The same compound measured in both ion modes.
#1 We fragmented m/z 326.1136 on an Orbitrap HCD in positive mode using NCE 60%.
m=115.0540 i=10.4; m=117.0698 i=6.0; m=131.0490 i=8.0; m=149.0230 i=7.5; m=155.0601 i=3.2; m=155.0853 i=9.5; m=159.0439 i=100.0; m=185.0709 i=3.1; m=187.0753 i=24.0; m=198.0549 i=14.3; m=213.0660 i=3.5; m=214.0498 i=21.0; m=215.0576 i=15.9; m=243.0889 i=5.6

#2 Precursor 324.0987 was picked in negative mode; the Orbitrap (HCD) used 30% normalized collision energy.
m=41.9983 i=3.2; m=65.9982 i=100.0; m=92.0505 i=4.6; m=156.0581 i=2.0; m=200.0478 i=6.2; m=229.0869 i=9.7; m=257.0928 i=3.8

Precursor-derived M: 325.1063 from 326.1136 as [M+H]+, 325.1060 from 324.0987 as [M-H]-.
1. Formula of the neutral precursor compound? C17H15N3O4
2. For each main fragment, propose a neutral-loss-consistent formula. from the [M-H]- precursor, 257.0928 C14H13N2O3-; 65.9982 C3NO-; 41.9983 CNO-
3. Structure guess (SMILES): CCOC(=O)c1ccc(-c2ccc(C=NNC(=O)CC#N)o2)cc1
4. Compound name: ethyl 4-(5-{(E)-[2-(cyanoacetyl)hydrazinylidene]methyl}furan-2-yl)benzoate
